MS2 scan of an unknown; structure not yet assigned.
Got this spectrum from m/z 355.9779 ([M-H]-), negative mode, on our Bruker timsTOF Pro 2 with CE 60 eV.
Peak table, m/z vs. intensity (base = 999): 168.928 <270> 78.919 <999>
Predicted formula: C13H12BrNO6
Candidate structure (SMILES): O=C(O)C1CN(C(=O)c2cc(Br)c3c(c2)OCO3)CCO1
Name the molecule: 4-(7-bromo-1,3-dioxaindane-5-carbonyl)morpholine-2-carboxylic acid
